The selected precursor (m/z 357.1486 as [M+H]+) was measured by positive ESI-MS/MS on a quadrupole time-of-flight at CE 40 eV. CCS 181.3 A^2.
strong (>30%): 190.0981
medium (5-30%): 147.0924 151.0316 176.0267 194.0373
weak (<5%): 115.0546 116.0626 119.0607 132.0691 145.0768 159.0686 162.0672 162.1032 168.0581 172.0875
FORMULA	C19H21ClN4O
FRAGMENTS	194.0373 C10H9ClNO+, 190.0981 C10H12N3O+, 176.0267 C10H7ClN+, 151.0316 C9H8Cl+, 147.0924 C9H11N2+
SMILES	c1cccc(N2CCC(NC(=O)N3CCc4c(Cl)cccc4C3)C2)n1
